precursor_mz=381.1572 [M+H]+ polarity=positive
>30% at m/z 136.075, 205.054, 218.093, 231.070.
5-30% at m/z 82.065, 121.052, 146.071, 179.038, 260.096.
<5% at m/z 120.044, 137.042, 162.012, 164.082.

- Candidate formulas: C13H20N10O2S (+2.1 ppm), C14H28ClF3N2O2S (-3.4 ppm), C20H20N4O4 (+3.9 ppm); 51 CHNOPSFCl formulas within 5 ppm
- Molecular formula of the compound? C20H20N4O4
- Can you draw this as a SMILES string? c1(OC)ccccc1N1CC(C(=O)N2CCC(=O)Nc3ccncc32)CC1=O
- Which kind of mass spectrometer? Orbitrap ID-X
- Energy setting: NCE 45%
